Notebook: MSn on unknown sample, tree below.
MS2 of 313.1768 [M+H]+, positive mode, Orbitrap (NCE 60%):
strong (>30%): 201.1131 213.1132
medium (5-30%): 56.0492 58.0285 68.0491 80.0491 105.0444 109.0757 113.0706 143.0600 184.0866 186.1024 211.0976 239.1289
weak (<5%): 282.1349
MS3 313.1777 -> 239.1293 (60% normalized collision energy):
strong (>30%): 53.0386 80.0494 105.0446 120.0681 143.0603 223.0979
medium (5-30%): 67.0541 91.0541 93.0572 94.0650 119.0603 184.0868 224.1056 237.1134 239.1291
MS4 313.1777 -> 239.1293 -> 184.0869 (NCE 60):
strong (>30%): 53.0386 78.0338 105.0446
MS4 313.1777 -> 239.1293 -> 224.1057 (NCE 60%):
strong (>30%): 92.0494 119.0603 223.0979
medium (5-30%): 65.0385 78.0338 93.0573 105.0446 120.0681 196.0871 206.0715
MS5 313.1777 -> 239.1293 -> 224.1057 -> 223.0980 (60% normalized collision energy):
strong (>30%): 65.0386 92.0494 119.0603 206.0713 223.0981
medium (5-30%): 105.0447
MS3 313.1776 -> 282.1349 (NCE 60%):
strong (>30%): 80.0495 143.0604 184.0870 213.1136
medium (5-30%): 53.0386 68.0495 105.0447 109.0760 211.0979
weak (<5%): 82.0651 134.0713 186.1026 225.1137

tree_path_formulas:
C16H21N6O+ -(C2H6N2O)-> C14H15N4+ -(C3H5N)-> C11H10N3+
C16H21N6O+ -(C2H6N2O)-> C14H15N4+ -(CH3)-> C13H12N4+ -(H)-> C13H11N4+
C16H21N6O+ -(CH5N)-> C15H16N5O+
Give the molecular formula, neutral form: C16H20N6O
Deduced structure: N(C)C(=O)NC1CN(c2nc(-c3ccncc3)nc(C)c2C)C1
